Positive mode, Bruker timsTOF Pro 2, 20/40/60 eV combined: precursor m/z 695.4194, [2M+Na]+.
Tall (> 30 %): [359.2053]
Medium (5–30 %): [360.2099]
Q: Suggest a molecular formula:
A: C17H28N4O3
Q: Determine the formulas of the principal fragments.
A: 359.2053 C17H28N4NaO3+
